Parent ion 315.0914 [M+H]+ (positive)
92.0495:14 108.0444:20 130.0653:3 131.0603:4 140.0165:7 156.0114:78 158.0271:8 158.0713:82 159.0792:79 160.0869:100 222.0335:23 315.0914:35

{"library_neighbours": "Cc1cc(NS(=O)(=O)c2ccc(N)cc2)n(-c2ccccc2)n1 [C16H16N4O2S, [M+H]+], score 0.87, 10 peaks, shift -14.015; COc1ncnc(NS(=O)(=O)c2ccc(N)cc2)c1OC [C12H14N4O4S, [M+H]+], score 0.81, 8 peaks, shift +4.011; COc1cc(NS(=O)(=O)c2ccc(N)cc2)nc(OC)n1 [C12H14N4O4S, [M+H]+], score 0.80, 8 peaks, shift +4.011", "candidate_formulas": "C9H13F3N4O5 (+1.0 ppm), C15H14N4O2S (+1.2 ppm), C7H15F5N4O2S (+1.7 ppm), C20H11FN2O (-4.5 ppm); 28 CHNOPSFCl formulas within 5 ppm", "formula": "C15H14N4O2S", "precursor_ion": "C15H15N4O2S+", "fragments": "222.0335 C9H8N3O2S+; 160.0869 C9H10N3+; 159.0792 C9H9N3+; 158.0713 C9H8N3+; 156.0114 C6H6NO2S+", "groups": "aniline nitrogen, sulfonamide, benzene ring, pyrazole", "smiles": "n1(-c2ccccc2)nccc1NS(=O)(=O)c1ccc(N)cc1", "name": "sulfaphenazole", "instrument": "Orbitrap ID-X", "collision_energy": "NCE 30"}
